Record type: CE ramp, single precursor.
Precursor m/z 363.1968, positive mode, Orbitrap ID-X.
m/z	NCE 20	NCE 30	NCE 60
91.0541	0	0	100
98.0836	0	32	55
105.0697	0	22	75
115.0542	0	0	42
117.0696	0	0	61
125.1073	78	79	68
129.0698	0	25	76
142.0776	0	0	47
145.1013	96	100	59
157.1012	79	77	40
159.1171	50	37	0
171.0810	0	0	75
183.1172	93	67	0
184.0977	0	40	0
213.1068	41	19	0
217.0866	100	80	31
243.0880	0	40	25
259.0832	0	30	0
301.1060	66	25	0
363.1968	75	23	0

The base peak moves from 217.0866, C13H13O3+, at the lowest energy to 91.0541, C7H7+, at the highest.
{"adduct": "[M+H-2H2O]+", "formula": "C24H30O5", "name": "beraprost", "smiles": "CC#CCC(C)C(O)C=CC1C(O)CC2Oc3c(CCCC(=O)O)cccc3C21"}
